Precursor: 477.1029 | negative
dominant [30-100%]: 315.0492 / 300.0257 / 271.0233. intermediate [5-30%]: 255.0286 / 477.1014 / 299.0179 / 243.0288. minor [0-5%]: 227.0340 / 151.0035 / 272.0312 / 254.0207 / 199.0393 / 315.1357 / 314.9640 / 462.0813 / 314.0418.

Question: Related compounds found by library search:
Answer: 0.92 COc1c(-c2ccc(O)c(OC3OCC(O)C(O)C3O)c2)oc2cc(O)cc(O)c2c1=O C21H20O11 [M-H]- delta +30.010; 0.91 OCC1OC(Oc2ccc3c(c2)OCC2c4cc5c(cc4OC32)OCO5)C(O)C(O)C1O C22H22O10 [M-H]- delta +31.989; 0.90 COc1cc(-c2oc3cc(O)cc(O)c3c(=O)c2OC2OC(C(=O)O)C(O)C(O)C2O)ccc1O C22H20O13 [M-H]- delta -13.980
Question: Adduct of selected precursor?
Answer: [M-H]-
Question: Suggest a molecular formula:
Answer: C22H22O12
Question: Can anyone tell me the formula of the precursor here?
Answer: C22H21O12-
Question: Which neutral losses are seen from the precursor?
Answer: C6H10O5 (an anhydrohexose) to 315.0492
Question: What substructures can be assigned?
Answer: phenol, alcohol, methoxy, glycoside, benzene ring
Question: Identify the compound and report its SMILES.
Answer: COc1c(-c2ccc(O)c(OC3OC(CO)C(O)C(O)C3O)c2)oc2cc(O)cc(O)c2c1=O
Question: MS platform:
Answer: Orbitrap ID-X
Question: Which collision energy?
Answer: merged NCE 20/30/60
